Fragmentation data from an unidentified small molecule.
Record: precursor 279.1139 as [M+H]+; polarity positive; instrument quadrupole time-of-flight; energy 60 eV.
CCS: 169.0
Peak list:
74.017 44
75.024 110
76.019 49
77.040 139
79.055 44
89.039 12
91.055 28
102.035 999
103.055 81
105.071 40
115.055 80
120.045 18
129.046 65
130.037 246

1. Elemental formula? C17H14N2O2
2. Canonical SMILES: N#Cc1ccc(C(=O)NC2(c3ccccc3)COC2)cc1
